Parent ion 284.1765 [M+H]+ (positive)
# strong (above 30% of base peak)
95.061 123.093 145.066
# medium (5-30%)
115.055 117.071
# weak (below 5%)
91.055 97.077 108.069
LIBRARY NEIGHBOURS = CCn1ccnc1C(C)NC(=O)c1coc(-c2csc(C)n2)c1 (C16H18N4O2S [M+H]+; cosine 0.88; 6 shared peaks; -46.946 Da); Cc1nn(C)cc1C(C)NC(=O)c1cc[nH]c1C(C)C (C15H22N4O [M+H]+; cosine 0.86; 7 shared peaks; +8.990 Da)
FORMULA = C17H21N3O
SMILES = C1CCc2ccc(C(=O)NC(C)c3nccn3CC)cc21
INSTRUMENT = Bruker timsTOF Pro 2
COLLISION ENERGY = 40 eV
CCS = 173.9
